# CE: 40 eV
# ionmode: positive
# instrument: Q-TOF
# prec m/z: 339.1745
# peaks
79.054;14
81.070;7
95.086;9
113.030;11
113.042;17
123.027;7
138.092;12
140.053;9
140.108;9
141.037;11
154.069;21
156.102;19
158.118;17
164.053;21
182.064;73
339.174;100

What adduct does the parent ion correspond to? [M+H]+. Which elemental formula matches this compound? C17H26N2O3S. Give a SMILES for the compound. Cc1nc(CC(C)C)c(C(=O)N2CCC(CCC(=O)O)CC2)s1.
